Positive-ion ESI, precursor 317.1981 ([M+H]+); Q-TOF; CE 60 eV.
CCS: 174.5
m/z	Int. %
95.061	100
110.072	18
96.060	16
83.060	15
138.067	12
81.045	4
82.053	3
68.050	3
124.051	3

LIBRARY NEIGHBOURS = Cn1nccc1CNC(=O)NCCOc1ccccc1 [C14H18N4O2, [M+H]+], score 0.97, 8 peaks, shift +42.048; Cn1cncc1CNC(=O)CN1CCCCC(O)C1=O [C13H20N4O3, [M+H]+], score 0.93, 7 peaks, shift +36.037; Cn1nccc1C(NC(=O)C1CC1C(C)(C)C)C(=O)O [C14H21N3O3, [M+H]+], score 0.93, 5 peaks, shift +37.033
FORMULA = C17H24N4O2
FRAGMENTS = 110.072 C5H8N3+; 95.061 C5H7N2+; 83.060 C4H7N2+
SMILES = C(CNC(=O)NCc1ccnn1C)Oc1ccccc1C(C)C
NAME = 3-[(1-methyl-1H-pyrazol-5-yl)methyl]-1-{2-[2-(propan-2-yl)phenoxy]ethyl}urea
